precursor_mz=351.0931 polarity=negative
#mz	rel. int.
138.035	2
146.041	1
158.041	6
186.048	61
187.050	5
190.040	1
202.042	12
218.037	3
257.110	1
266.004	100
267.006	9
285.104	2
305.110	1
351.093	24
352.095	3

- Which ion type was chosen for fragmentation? [M-H]-
- What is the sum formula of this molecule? C15H17FN4O3S
- Assigned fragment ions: 266.004 C10H5FN3O3S-
- Losses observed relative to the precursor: C5H11N (piperidine) to 266.004
- DBE: 9
- Substructures: amide, sulfone, benzene ring, piperidine, aryl fluoride
- Report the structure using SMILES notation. O=C(CS(=O)(=O)c1nnc(-c2ccccc2F)[nH]1)N1CCCCC1
- Instrument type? Bruker timsTOF Pro 2
- Energy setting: stepped 20/40/60 eV
- Collision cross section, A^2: 179.2
